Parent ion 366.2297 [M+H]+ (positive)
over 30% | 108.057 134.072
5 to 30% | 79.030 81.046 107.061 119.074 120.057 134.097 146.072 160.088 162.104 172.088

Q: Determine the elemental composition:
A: C21H27N5O
Q: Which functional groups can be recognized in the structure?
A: amide, aniline nitrogen, benzene ring, piperidine, piperazine
Q: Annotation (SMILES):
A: Cc1ccccc1N1CCN(C(=O)C2CCN(c3cnccn3)CC2)CC1
Q: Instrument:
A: Bruker timsTOF Pro 2
Q: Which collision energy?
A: 60 eV
Q: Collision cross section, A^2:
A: 195.8
